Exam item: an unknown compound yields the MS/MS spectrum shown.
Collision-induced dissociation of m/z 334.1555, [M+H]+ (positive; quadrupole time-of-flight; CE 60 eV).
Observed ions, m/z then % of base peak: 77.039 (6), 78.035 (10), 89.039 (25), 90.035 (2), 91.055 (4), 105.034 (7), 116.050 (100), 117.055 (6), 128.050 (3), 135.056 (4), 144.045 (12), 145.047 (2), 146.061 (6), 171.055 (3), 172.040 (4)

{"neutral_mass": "333.1477", "diagnostic_ions": "77.039 = phenyl", "formula": "C20H19N3O2", "smiles": "O=C(c1coc(-c2ccccc2)n1)N(c1ccccn1)C1CCCC1"}
